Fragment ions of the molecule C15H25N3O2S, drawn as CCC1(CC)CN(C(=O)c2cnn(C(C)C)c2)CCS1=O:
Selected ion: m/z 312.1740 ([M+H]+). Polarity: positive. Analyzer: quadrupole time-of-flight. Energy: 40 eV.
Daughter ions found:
```
77.006	0.02
95.025	1.00
129.061	0.03
137.072	0.39
```
